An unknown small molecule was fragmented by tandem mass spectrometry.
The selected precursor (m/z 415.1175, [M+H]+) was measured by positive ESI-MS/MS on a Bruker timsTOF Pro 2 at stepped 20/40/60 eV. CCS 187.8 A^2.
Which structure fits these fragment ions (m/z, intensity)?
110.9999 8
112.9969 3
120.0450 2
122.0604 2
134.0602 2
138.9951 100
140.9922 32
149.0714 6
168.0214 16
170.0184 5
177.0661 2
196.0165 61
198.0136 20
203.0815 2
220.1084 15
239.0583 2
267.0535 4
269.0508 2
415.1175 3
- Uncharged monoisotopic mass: 414.1095
- Formula, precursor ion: C20H20ClN4O4+
- What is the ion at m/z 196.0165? C9H7ClNO2+
- Give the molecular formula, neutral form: C20H19ClN4O4
- Double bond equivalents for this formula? 13
- Connectivity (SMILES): COc1ccccc1-c1noc(C(C)NC(=O)CNC(=O)c2ccccc2Cl)n1
